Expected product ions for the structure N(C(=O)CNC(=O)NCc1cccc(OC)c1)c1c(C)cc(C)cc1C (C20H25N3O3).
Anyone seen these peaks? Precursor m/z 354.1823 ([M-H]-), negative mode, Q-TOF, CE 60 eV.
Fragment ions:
strong (>30%): 173.108 144.082 134.098
medium (5-30%): 191.120 157.090
